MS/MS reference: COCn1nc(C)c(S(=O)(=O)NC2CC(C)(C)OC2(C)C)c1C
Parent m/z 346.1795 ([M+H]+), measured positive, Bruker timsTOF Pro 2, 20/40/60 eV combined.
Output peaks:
W (<5%): 316.1661 290.1171 [C11H20N3O4S+] 228.0808 [C9H14N3O2S+] 188.0493 173.0391 143.0282 [C5H7N2OS+] 126.1283 [C8H16N+] 123.0559 [C6H7N2O+] 109.1018 [C8H13+] 109.0768 [C6H9N2+]. M (5-30%): 346.1804 [C15H28N3O4S+] 258.0916 [C10H16N3O3S+] 171.0231 159.0231. S (>30%): 314.1543 [C14H24N3O3S+].
